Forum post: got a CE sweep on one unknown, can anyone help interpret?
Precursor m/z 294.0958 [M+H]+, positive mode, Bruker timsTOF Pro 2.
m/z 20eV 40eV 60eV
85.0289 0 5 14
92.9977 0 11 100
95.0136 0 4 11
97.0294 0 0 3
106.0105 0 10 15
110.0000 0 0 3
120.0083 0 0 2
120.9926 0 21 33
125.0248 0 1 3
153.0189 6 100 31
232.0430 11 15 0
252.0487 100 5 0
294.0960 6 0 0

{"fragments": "252.0487 C9H9F3NO4+; 232.0430 C9H8F2NO4+; 153.0189 C7H5O4+; 106.0105 C3H2F2NO+; 85.0289 C4H5O2+", "formula": "C12H14F3NO4", "smiles": "COC(=O)c1coc(C(=O)N(CC(F)(F)F)C(C)C)c1"}
